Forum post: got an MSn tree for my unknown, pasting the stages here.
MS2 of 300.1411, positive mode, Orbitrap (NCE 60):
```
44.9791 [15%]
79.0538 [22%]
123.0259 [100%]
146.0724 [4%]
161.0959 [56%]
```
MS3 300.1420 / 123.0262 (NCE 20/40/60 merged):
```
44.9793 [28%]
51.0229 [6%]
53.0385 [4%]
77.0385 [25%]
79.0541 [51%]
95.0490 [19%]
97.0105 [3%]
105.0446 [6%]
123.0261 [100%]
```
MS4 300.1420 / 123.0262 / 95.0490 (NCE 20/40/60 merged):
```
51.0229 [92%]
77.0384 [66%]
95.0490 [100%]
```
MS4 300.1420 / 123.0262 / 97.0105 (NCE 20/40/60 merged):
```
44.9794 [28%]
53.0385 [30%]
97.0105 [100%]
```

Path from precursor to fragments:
C18H22NOS+, minus C11H15NO gives C7H7S+, minus C2H2 gives C5H5S+
Adduct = [M+H-H2O]+
Formula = C18H23NO2S
Smiles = CC(C)(C)c1ccc(C(=O)NCCC(O)c2cccs2)cc1
